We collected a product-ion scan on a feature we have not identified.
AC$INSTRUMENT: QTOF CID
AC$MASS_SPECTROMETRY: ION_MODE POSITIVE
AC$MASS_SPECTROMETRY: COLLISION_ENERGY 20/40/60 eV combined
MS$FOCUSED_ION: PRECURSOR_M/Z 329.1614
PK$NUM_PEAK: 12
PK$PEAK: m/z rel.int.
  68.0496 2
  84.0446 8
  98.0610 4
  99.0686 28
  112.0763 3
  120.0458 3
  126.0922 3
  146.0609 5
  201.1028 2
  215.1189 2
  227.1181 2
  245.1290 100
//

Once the [M+H]+ adduct is accounted for, M = 329.1614 - 1.0073 = 328.1541 Da.
Searched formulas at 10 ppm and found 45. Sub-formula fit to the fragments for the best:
C10H20N10OS -0.3 ppm, 100%
C17H20N4O3 +1.8 ppm, 100%
C11H21N8O2P +4.9 ppm, 100%
Result: C17H20N4O3 (+1.8 ppm, RDBE 10). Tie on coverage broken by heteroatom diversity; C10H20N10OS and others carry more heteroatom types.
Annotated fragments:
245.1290 C14H17N2O2+, loss of C3H4N2O
146.0609 C9H8NO+, loss of C8H13N3O2
98.0610 C5H8NO+, loss of C12H13N3O2
84.0446 C4H6NO+, loss of C13H15N3O2
The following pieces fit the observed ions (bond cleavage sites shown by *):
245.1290 *C1C(C)OCCN1CCOc1ccccc1C#N
146.0609 *CCOc1ccccc1C#N
98.0610 *C1C(C)OCCN1*
It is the C17H20N4O3 compound drawn as Cc1noc(C2C(C)OCCN2CCOc2ccccc2C#N)n1.
